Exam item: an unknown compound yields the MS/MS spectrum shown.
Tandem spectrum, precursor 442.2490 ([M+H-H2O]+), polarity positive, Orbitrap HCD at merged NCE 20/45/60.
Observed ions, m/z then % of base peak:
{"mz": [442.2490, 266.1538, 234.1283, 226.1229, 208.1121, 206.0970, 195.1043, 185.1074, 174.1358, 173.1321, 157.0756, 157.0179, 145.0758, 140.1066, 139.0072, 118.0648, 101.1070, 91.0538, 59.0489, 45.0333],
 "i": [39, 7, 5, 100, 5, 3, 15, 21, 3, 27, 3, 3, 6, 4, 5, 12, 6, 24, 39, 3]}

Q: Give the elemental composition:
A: C28H33N3O3
Q: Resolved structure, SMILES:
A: COCc1ccc(-c2ccc(N(CC(N)C(C)OC)C(=O)C3CC3c3ccccn3)cc2)cc1
